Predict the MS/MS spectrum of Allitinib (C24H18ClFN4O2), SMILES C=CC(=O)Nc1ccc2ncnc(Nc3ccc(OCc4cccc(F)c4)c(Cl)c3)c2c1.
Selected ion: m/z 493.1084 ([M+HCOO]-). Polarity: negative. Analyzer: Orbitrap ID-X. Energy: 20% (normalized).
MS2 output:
338.0560 999
447.1013 265 C24H17ClFN4O2-
